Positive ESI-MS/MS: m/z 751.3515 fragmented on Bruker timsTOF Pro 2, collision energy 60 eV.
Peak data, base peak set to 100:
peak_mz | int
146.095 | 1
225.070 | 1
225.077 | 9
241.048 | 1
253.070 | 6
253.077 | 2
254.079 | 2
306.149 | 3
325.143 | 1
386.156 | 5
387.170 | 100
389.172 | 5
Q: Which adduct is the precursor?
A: [2M+Na]+
Q: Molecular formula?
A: C19H28N2O3S
Q: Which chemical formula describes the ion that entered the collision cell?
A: C38H56N4NaO6S2+
Q: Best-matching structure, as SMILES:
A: CC(=O)N1CCCc2cc(S(=O)(=O)N(C)C3CCC(C)CC3)ccc21
